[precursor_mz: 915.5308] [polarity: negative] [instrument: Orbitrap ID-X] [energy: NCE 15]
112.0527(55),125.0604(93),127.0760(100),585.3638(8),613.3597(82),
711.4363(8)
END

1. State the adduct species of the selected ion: [M-H]-
2. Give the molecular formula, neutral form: C47H80O17
3. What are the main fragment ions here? 613.3597 C32H53O11-; 585.3638 C31H53O10-; 127.0760 C7H11O2-; 125.0604 C7H9O2-; 112.0527 C6H8O2-
4. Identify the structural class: Organooxygen compounds
5. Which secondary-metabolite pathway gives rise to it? Polyketides; Polyethers; Polyether ionophores
6. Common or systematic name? Maduramicin
7. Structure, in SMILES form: COC1CC(OC2CC(C3OC(C)(O)C(C)CC3C)OC2C2(C)CCC(C3(C)CCC4(CC(O)C(C)C(C(C)C5OC(O)(CC(=O)O)C(C)C(OC)C5OC)O4)O3)O2)OC(C)C1OC
8. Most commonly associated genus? Actinomadura
